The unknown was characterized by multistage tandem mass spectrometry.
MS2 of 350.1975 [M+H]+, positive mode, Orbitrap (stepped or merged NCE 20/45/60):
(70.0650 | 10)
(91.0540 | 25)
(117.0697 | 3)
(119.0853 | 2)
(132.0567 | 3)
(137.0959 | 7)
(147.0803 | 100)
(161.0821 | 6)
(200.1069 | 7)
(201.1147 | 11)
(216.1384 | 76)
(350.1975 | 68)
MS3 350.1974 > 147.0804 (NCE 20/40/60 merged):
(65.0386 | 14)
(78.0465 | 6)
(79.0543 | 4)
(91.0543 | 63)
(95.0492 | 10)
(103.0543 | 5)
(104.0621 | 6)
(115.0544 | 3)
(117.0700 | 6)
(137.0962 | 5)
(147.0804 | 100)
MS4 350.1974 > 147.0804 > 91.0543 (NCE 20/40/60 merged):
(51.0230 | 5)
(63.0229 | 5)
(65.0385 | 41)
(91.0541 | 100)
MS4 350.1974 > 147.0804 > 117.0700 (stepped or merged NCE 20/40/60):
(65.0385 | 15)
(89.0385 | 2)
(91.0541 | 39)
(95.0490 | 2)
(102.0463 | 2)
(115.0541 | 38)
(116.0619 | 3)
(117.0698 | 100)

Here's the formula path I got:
C20H24N5O+ -(C10H13N5)-> C10H11O+ -(C3H4O)-> C7H7+
C20H24N5O+ -(C10H13N5)-> C10H11O+ -(CH2O)-> C9H9+
Give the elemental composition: C20H23N5O
What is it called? 1-[4-(propan-2-yl)benzoyl]-4-{[1,2,4]triazolo[4,3-a]pyridin-5-yl}piperazine
Elucidated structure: CC(C)c1ccc(C(=O)N2CCN(c3cccc4nncn34)CC2)cc1
